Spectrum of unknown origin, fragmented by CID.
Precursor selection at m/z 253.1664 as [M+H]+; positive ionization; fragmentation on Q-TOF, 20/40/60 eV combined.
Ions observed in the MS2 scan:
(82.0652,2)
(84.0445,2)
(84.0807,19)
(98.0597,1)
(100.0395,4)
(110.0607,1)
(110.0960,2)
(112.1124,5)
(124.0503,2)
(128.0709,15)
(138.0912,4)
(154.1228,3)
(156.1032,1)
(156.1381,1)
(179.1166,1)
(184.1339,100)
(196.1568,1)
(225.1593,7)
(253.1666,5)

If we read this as [M+H]+, the neutral should be 253.1664 - 1.0073 = 252.1591 Da.
Q: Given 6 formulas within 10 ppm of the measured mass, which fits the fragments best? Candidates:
C12H20N4O2 +2.0 ppm, 100%
C9H21FN4O3 -2.6 ppm, 19%
C10H25N2O3P -4.6 ppm, 15%
C7H21ClN8 +5.4 ppm, 19%
C11H24O6 +7.3 ppm, 0%
Evidence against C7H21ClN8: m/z 184.1339 is matched only by C10H18NO2+ from C12H20N4O2.
Consensus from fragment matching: C12H20N4O2 (+2.0 ppm error, RDBE 5).
Sub-formulas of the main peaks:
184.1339 C10H18NO2+, loss of C2H3N3
154.1228 C9H16NO+, loss of C3H5N3O
138.0912 C8H12NO+, loss of C4H9N3O
128.0709 C6H10NO2+, loss of C6H11N3
112.1124 C7H14N+, loss of C5H7N3O2
84.0807 C5H10N+, loss of C7H11N3O2; tetrahydropyridinium (piperidine type)
Structural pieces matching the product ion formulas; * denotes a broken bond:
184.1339 *CCC(=O)N1CCC(OCC)CC1
138.0912 *CCC(=O)N1CCC(*)CC1
128.0709 *OC1CCN(C(*)=O)CC1
84.0807 *C1CCN(*)CC1
Identification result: 1-(4-ethoxypiperidin-1-yl)-3-(1H-1,2,3-triazol-1-yl)propan-1-one (C12H20N4O2) with SMILES CCOC1CCN(C(=O)CCn2ccnn2)CC1.
